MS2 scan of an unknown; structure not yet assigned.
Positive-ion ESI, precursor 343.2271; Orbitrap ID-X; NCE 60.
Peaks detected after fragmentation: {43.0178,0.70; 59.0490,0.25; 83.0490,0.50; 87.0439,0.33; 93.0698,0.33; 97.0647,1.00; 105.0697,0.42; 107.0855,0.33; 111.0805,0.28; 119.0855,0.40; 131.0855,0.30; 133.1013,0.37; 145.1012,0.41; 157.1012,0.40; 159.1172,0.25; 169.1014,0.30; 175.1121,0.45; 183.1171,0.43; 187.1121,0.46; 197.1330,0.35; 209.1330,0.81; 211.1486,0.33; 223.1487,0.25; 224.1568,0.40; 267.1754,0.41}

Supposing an [M+H]+ ion, M works out to 343.2271 - 1.0073 = 342.2198 Da.
Candidates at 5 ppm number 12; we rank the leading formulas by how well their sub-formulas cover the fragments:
C22H30O3 +1.0 ppm, 100%
C16H31N4O2P +4.0 ppm, 71%
C15H30N6OS -1.0 ppm, 57%
The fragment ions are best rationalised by C22H30O3 (delta +1.0 ppm, RDBE 8).
Observed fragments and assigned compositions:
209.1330 C16H17+, loss of C6H14O3
187.1121 C13H15O+, loss of C9H16O2
97.0647 C6H9O+, loss of C16H22O2
83.0490 C5H7O+, loss of C17H24O2
43.0178 C2H3O+, loss of C20H28O2
Fragments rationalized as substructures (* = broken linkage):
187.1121 *CC1C(*)C=C(C)C2=CC(=O)CCC21C
What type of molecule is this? Steroids and steroid derivatives / Pregnane steroids
Name: megestrol; Formula: C22H30O3; SMILES: CC(=O)C1(O)CCC2C3C=C(C)C4=CC(=O)CCC4(C)C3CCC21C
